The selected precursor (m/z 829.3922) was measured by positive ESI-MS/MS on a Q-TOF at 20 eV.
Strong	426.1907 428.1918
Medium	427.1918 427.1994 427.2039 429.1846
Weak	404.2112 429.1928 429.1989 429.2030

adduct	[2M+Na]+
neutral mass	403.2027
formula	C22H30ClN3O2
